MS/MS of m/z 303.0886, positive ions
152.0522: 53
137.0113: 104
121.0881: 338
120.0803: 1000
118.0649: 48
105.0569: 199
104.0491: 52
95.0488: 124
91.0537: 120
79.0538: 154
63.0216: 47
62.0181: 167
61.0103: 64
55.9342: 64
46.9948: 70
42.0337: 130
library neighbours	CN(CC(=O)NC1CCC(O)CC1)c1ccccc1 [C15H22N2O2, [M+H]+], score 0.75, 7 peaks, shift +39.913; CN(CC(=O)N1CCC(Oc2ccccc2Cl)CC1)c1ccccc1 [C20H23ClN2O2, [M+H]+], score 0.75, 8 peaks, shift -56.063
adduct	[M+H]+
neutral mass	302.0813
formula	C12H13F3N4S
fragments	120.0803 C8H10N+, 79.0538 C6H7+, 42.0337 C2H4N+
smiles	CN(C)c1cccc(-n2c(C(F)(F)F)nn(C)c2=S)c1
instrument	Orbitrap ID-X
collision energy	60% (normalized)
